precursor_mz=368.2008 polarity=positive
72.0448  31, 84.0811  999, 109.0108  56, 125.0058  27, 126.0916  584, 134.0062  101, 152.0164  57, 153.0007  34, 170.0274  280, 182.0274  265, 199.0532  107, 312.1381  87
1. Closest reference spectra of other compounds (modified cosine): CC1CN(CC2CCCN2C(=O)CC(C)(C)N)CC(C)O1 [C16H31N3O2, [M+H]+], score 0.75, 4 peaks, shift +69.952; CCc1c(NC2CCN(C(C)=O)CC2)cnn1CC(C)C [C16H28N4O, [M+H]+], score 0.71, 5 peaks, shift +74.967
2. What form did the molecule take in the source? [M+H]+
3. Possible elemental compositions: C18H29N3O3S (+1.5 ppm), C17H31ClFNO4 (+2.6 ppm), C18H29F4NS (-5.9 ppm), C17H32Cl2FN3 (-6.0 ppm), C18H32ClF2NS (+6.3 ppm); 44 CHNOPSFCl formulas within 10 ppm
4. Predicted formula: C18H29N3O3S
5. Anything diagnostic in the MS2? 84.0811 = tetrahydropyridinium (piperidine type)
6. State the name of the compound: 2-{[(1-acetylpiperidin-4-yl)amino]methyl}-N-tert-butylbenzene-1-sulfonamide
7. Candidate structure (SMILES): CC(=O)N1CCC(NCc2ccccc2S(=O)(=O)NC(C)(C)C)CC1
8. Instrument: Bruker timsTOF Pro 2
9. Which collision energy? 40 eV
10. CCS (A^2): 189.4
